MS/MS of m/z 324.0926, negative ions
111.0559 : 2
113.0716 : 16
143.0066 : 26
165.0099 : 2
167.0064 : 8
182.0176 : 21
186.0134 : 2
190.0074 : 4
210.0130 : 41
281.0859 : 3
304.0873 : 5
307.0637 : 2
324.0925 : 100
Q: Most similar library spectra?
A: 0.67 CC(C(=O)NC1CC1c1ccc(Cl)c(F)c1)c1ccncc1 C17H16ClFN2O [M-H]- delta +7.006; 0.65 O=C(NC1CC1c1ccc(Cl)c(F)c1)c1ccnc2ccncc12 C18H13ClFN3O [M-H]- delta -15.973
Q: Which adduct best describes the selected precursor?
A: [M-H]-
Q: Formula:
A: C15H17ClFN3O2
Q: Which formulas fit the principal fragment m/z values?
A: 304.0873 C15H15ClN3O2-, 281.0859 C14H15ClFN2O-, 210.0130 C10H6ClFNO-, 182.0176 C9H6ClFN-, 167.0064 C9H5ClF-, 143.0066 C7H5ClF-, 113.0716 C5H9N2O-
Q: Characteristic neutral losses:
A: FH (hydrogen fluoride) to 304.0873; CHNO (isocyanic acid) to 281.0859
Q: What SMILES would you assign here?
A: CN1CCN(C(=O)NC2CC2c2ccc(Cl)c(F)c2)CC1=O
Q: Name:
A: N-[(1R,2S)-2-(4-chloro-3-fluorophenyl)cyclopropyl]-4-methyl-3-oxopiperazine-1-carboxamide
Q: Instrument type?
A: Bruker timsTOF Pro 2
Q: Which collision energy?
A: 20 eV
Q: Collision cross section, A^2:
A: 178.2
